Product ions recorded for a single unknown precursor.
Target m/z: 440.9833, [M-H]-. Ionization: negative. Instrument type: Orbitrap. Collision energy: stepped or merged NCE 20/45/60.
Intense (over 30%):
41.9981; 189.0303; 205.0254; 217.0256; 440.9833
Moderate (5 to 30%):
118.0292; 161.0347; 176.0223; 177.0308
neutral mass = 441.9913
precursor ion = C18H10BrN4O5-
formula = C18H11BrN4O5
groups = benzene ring; pyrimidine; aryl bromide
smiles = O1COc2cc3[nH]c(=O)n(Cc4nc(-c5ccc(Br)cc5)no4)c(=O)c3cc21
